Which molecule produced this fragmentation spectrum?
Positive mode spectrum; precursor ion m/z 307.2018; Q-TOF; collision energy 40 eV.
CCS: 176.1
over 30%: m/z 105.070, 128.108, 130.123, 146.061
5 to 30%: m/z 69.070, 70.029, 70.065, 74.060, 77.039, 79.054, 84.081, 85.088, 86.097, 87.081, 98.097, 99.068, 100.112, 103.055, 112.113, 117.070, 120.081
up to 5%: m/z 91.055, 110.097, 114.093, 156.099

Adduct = [M+H]+
Formula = C17H26N2O3
Groups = methoxy; urea; benzene ring; morpholine
Smiles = CCC1(C)CN(C(=O)NCc2cccc(COC)c2)CCO1
